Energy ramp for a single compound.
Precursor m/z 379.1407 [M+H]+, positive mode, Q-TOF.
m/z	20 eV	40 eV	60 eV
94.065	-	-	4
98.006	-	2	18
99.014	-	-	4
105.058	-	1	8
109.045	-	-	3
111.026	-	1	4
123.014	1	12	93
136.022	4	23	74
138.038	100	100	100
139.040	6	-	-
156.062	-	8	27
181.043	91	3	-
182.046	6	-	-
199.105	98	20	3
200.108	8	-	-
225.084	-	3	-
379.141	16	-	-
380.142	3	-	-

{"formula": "C18H20F2N4OS", "smiles": "c1(C(NC(=O)N2CCN(c3cc(F)ccc3F)CC2)C2CC2)nccs1"}
